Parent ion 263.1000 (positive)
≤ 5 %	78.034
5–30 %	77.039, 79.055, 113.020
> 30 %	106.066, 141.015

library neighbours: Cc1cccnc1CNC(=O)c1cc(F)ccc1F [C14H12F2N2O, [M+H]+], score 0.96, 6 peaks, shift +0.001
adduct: [M+H]+
neutral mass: 262.0918
candidate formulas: C11H13F3N2O2 (-0.7 ppm), C14H12F2N2O (+3.6 ppm), C8H15ClN6O2 (-6.8 ppm); 22 CHNOPSFCl formulas within 10 ppm
formula: C14H12F2N2O
fragments: 141.015 C7H3F2O+, 113.020 C6H3F2+, 106.066 C7H8N+, 77.039 C6H5+
smiles: Cc1cccnc1CNC(=O)c1ccc(F)cc1F
instrument: Bruker timsTOF Pro 2
collision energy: 40 eV
ccs: 155.2
